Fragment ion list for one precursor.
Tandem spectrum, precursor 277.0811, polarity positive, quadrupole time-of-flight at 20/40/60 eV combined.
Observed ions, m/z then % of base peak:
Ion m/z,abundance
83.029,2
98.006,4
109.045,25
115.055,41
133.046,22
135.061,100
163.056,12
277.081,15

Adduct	[M+H]+
Neutral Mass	276.0733
Diagnostic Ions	109.045 = fluorobenzyl
Formula	C14H13FN2OS
Smiles	O=C(NCc1nccs1)C1(c2ccc(F)cc2)CC1
